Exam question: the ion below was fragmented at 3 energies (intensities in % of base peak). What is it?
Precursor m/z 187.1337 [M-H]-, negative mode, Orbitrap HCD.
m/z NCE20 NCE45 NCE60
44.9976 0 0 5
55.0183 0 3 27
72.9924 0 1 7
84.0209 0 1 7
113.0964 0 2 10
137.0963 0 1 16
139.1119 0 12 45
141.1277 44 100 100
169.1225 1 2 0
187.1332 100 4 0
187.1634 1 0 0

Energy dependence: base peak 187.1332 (C10H19O3-) at low CE -> 141.1277 (C9H17O-) at high CE.
1. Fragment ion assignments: 141.1277 C9H17O-, 139.1119 C9H15O-, 137.0963 C9H13O-, 113.0964 C7H13O-, 55.0183 C3H3O-
2. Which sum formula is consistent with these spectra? C10H20O3
3. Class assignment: Hydroxy acids and derivatives
4. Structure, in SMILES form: CCCCCCCCC(O)C(=O)O
5. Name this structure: hydroxydecanoic acid
